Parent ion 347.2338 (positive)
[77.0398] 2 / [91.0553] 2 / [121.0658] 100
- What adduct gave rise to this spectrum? [M+H]+
- Formula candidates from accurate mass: C20H30N2O3 (+2.5 ppm), C19H35ClO3 (-2.7 ppm), C18H27FN6 (-4.6 ppm); 20 CHNOPSFCl formulas within 10 ppm
- Based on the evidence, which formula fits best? C20H30N2O3
- Exercise: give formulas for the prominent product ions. 121.0658 C8H9O+
- Which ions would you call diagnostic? 121.0658 = methoxybenzyl; 91.0553 = benzyl/tropylium
- Please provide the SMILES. COc1ccc(CN2CCCN(C(=O)C3CCOC(C)C3)CC2)cc1
- Which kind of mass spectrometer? Bruker timsTOF Pro 2
- Which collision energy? 40 eV
- Collision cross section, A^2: 185.9
